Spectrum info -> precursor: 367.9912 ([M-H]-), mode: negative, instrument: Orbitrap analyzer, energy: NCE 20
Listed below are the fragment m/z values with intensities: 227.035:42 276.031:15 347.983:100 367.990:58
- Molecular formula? C14H7Cl2F2N5O
- Any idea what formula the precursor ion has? C14H6Cl2F2N5O-
- Peak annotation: 347.983 C14H5Cl2FN5O-, 276.031 C14H3FN5O-
- Calc. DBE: 12
- Give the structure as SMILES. c1nn(-c2cc(Nc3c(F)cccc3F)ncn2)c(=O)c(Cl)c1Cl
